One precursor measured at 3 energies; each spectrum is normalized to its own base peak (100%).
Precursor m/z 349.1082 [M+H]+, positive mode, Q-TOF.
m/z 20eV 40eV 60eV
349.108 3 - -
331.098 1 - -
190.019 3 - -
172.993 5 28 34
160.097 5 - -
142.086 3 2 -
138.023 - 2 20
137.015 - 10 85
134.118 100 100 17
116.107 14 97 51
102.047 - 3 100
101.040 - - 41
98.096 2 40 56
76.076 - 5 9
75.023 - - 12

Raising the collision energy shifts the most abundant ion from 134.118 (C6H16NO2+) to 102.047 (C8H6+).
Q: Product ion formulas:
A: 172.993 C8H7Cl2+; 138.023 C8H7Cl+; 137.015 C8H6Cl+; 134.118 C6H16NO2+; 116.107 C6H14NO+; 102.047 C8H6+; 101.040 C8H5+; 98.096 C6H12N+
Q: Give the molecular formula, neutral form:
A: C15H22Cl2N2O3
Q: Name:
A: 1-[(1R)-1-(2,5-dichlorophenyl)ethyl]-3-(1-hydroxypropan-2-yl)-3-(2-hydroxypropyl)urea
Q: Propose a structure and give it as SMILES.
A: CC(O)CN(C(=O)NC(C)c1cc(Cl)ccc1Cl)C(C)CO
